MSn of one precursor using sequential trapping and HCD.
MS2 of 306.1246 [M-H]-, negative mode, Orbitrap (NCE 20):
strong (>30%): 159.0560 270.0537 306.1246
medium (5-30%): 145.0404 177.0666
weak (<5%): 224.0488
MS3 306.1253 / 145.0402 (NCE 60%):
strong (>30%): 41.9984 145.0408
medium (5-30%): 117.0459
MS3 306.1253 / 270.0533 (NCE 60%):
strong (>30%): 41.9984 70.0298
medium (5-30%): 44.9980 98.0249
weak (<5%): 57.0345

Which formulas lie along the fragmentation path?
C18H16N3O2-, minus C10H11NO gives C8H5N2O-
Formula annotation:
C18H17N3O2
Structural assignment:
Cc1ccc(C)c(NC(=O)Cn2cnc3ccccc3c2=O)c1
